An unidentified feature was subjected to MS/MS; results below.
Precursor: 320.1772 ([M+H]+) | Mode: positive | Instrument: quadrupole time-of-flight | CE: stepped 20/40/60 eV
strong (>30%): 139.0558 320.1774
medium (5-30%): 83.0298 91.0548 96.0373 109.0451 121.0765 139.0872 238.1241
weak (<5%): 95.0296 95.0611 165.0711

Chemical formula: C17H22FN3O2. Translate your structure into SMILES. COc1cc(F)cc(CN2CCOC(Cn3cc(C)cn3)C2)c1.
